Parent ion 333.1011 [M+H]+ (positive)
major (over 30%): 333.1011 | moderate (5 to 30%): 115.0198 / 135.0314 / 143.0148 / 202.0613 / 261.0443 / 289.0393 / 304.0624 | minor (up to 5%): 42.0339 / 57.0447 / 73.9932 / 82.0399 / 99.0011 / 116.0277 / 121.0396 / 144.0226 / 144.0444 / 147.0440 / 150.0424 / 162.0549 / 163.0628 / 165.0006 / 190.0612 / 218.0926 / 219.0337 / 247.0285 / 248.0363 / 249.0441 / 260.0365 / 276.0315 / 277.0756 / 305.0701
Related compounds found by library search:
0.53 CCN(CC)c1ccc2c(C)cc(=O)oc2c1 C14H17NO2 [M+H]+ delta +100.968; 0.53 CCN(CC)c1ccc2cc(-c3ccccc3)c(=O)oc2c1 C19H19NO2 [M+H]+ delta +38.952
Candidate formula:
C15H16N4O3S
Identify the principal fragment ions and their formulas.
305.0701 C13H13N4O3S+, 304.0624 C13H12N4O3S+, 289.0393 C12H9N4O3S+, 276.0315 C11H8N4O3S+, 261.0443 C11H9N4O2S+
What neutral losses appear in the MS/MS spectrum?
C2H4 (ethylene) to 305.0701
Connectivity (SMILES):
CCOc1cccc(-c2nn3c(=O)c(C)nnc3s2)c1OCC
Instrument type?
Orbitrap ID-X
Collision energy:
merged NCE 20/45/60
